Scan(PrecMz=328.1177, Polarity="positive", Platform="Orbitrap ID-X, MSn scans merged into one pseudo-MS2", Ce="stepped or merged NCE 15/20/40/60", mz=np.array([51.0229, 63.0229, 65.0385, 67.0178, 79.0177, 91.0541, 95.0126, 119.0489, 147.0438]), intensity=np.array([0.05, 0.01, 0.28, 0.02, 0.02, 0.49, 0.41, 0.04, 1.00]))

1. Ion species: [M+H]+
2. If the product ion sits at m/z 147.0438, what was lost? C9H11NO3
3. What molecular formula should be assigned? C18H17NO5
4. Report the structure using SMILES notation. COc1ccccc1OCC(=O)NCc1ccc(-c2ccco2)o1
